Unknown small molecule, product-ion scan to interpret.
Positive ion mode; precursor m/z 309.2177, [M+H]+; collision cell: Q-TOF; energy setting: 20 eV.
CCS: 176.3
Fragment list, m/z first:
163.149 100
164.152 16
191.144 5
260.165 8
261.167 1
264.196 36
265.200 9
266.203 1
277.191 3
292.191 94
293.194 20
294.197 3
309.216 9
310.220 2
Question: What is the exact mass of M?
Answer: 308.2100
Question: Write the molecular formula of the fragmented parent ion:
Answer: C17H29N2O3+
Question: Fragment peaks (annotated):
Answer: 292.191 C17H26NO3+; 264.196 C16H26NO2+; 260.165 C16H22NO2+; 191.144 C13H19O+; 163.149 C12H19+
Question: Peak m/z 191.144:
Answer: C13H19O+
Question: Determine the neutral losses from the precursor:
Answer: H3N (ammonia) to 292.191, CH3NO (formamide (or NH3 + CO)) to 264.196
Question: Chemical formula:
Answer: C17H28N2O3
Question: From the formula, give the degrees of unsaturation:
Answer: 5
Question: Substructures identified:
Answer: amide; methoxy
Question: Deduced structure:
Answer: C12(C)CC3CC(C)(C1)CC(C(=O)NC(COC)C(N)=O)(C3)C2
Question: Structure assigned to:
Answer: 2-[(3,5-dimethyladamantan-1-yl)formamido]-3-methoxypropanamide
